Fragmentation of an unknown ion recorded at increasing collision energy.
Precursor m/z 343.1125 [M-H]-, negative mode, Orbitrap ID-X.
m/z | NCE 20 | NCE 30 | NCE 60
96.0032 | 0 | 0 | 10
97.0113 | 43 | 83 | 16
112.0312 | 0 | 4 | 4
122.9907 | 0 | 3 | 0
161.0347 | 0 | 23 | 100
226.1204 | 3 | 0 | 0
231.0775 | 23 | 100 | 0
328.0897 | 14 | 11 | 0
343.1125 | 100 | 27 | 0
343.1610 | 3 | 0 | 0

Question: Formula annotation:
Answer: C18H20N2O3S
Question: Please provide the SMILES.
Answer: CN1C(=O)C(C)(C)COc2ccc(NC(=O)Cc3cccs3)cc21
